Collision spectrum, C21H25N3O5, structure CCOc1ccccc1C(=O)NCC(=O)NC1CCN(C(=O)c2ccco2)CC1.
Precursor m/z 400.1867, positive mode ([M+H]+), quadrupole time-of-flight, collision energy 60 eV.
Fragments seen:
149.0605	20
131.0498	19
121.0654	48
121.0290	100
103.0545	13
95.0128	8
93.0703	9
93.0338	17
91.0545	8
77.0387	8
65.0390	3
